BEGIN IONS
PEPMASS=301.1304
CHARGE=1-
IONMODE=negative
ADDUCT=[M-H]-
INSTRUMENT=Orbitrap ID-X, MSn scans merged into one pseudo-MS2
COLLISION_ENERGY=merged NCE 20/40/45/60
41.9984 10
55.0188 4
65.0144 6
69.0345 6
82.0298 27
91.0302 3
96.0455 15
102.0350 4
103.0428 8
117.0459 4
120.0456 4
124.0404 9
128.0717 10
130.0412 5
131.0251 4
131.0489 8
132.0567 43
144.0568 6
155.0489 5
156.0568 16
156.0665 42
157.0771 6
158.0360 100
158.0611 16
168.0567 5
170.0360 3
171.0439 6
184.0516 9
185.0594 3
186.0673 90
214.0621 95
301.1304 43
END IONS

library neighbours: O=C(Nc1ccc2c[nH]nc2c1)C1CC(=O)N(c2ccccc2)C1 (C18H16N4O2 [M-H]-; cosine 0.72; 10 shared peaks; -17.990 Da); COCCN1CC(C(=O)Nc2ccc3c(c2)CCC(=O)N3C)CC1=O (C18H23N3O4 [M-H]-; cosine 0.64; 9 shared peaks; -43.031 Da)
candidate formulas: C15H18N4O3 (-0.7 ppm), C10H18F4N4O2 (+3.6 ppm), C10H21F3N4OS (-3.8 ppm), C12H24F2O4S (+4.4 ppm), C12H19FN4O4 (-4.5 ppm); 17 CHNOPSFCl formulas within 5 ppm
formula: C15H18N4O3
smiles: COCCN1CC(C(=O)Nc2ccc3[nH]ncc3c2)CC1=O
